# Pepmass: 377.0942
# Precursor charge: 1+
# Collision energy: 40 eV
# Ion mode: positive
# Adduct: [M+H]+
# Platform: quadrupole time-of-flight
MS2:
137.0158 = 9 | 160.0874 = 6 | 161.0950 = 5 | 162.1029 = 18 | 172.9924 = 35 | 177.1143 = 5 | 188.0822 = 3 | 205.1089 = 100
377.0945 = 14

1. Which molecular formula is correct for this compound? C18H18Cl2N4O
2. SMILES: Cc1cc(C(=O)NC(C)c2ccc(Cl)cc2Cl)c2c(C)nn(C)c2n1
